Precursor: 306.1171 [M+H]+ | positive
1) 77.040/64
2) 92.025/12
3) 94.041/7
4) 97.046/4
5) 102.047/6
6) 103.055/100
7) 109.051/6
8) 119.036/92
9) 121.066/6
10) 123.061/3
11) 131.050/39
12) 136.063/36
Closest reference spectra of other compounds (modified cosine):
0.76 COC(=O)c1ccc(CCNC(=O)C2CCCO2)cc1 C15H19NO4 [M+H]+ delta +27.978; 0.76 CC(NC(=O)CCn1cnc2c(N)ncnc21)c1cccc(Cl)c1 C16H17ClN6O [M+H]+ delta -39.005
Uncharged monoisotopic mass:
305.1088
Which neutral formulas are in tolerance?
C11H14F3N5O2 (-0.4 ppm), C14H13F2N5O (+3.3 ppm), C14H16FN5S (-4.0 ppm), C9H13F6N5 (+7.6 ppm), C11H17F2N5OS (-7.7 ppm); 38 CHNOPSFCl formulas within 10 ppm
Molecular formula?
C14H13F2N5O
Give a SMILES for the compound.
c1nc(NC(C)c2ccccc2OC(F)F)c2[nH]cnc2n1
Instrument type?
Bruker timsTOF Pro 2
Which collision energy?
60 eV
Collision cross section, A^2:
164.2
